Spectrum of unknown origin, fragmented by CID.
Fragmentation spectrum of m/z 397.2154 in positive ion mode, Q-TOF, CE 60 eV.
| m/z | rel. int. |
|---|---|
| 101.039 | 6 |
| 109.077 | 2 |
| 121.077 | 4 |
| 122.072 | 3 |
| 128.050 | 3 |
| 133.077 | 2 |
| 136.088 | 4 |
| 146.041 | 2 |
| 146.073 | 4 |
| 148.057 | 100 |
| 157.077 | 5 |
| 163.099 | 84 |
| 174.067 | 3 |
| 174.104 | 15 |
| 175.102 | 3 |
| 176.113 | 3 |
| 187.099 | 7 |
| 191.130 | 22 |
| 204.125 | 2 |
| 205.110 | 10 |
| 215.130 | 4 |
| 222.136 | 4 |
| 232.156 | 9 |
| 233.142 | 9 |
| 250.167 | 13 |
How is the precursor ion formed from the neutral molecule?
[M+H]+
Give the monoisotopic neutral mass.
396.2074
Precursor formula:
C21H26FN6O+
Which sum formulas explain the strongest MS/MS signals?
250.167 C12H20N5O+, 205.110 C10H13N4O+, 148.057 C9H7FN+
Anyone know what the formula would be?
C21H25FN6O
How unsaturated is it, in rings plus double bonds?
12
Structure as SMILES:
c1cc(F)c2cc(CNC3CCN(c4nc(C(=O)NC)nc(C)c4C)C3)[nH]c2c1
